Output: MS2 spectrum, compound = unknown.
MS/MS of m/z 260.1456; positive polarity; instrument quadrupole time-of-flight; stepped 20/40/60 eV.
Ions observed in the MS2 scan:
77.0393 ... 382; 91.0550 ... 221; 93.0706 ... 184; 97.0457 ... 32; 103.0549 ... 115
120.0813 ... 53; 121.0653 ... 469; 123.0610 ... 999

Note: [M+H]+ assumed; M = 260.1456 - 1.0073 = 259.1383 Da.
Taking C16H18FNO from the 11 candidates at 10 ppm (+4.2 ppm error, RDBE 8).
Assign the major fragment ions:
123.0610 C8H8F+, loss of C8H11NO
121.0653 C8H9O+, loss of C8H10FN
120.0813 C8H10N+, loss of C8H9FO
97.0457 C6H6F+, loss of C10H13NO
Here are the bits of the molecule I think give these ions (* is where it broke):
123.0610 *Cc1ccc(F)c(C)c1
121.0653 *Cc1ccc(CO)cc1
97.0457 *c1ccc(F)c(*)c1
Confirmed: Cc1cc(CNCc2ccc(CO)cc2)ccc1F (C16H18FNO).
